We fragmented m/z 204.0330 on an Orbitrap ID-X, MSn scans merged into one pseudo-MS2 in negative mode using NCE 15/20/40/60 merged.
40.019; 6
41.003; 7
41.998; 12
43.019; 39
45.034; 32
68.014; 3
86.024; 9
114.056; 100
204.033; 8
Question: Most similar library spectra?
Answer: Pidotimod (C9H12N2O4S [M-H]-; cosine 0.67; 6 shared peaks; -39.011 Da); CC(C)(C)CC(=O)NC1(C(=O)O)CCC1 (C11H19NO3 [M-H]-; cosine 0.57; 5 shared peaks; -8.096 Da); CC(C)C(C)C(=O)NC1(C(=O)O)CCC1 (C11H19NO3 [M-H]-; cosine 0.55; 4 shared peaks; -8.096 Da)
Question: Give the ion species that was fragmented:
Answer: [M-H]-
Question: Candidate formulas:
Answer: C10H8ClN3 (-1.9 ppm), C7H11NO4S (-2.9 ppm), C8H12FNS2 (+3.7 ppm), C5H5F2N5O2 (-4.2 ppm); 5 CHNOPSFCl formulas within 5 ppm
Question: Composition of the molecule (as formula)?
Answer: C7H11NO4S
Question: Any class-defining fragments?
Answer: 41.998 = cyanate
Question: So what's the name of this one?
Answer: Telmesteine
Question: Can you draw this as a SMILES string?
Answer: S1CC(C(=O)O)N(C(=O)OCC)C1
